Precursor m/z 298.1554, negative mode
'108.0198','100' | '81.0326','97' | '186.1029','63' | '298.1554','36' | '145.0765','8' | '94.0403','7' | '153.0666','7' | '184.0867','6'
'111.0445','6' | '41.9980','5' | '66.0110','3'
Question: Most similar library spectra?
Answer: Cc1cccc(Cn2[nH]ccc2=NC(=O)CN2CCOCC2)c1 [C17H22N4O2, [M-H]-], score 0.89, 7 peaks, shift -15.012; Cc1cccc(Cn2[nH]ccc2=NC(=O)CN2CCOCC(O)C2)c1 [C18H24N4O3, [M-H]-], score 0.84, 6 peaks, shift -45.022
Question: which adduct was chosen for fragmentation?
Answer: [M-H]-
Question: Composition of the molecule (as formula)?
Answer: C17H21N3O2
Question: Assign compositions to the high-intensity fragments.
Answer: 186.1029 C11H12N3-; 108.0198 C4H2N3O-; 81.0326 C3H3N3-
Question: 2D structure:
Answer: N(C(=O)C1CCOCC1)c1ccnn1Cc1cccc(C)c1
Question: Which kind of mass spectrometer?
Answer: Orbitrap ID-X
Question: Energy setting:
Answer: 45% (normalized)
